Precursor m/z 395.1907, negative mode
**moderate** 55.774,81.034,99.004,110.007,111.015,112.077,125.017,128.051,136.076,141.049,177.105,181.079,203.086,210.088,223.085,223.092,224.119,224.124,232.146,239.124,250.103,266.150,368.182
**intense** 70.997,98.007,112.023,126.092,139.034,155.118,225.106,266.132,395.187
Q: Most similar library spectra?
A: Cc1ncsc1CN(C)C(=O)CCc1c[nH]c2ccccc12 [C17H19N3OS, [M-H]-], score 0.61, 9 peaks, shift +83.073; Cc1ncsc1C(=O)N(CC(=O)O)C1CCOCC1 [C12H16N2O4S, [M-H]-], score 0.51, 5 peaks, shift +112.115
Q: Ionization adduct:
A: [M-H]-
Q: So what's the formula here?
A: C22H28N4OS
Q: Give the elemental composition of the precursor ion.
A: C22H27N4OS-
Q: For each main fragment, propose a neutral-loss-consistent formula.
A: 266.132 C13H20N3OS-; 223.092 C11H15N2OS-; 155.118 C8H15N2O-; 139.034 C6H7N2S-; 126.092 C7H12NO-; 112.023 C5H6NS-; 111.015 C5H5NS-; 98.007 C4H4NS-
Q: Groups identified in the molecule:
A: amide, tertiary amine, benzene ring, indole, pyrrolidine, thiazole
Q: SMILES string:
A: Cc1ncsc1CN(C)CC1CCN(C(=O)CCc2c[nH]c3ccccc23)C1
Q: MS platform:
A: Bruker timsTOF Pro 2
Q: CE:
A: 40 eV
Q: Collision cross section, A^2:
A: 201.7
